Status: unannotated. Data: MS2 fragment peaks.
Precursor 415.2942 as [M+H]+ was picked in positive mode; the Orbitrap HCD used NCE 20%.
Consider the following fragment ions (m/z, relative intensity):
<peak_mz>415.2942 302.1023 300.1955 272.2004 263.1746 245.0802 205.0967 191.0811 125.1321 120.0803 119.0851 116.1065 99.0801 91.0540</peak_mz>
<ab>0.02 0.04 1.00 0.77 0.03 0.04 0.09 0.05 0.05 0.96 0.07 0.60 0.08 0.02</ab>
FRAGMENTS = 300.1955 C19H26NO2+; 272.2004 C18H26NO+; 120.0803 C8H10N+
FORMULA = C25H38N2O3
GROUPS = amide; benzene ring
SMILES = C1CC(C(=O)NC(Cc2ccccc2)C(=O)NCC2CCOCC2)CCC1C(C)C
NAME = trans-N-[(2R)-1-(oxan-4-ylmethylamino)-1-oxo-3-phenylpropan-2-yl]-4-propan-2-ylcyclohexane-1-carboxamide
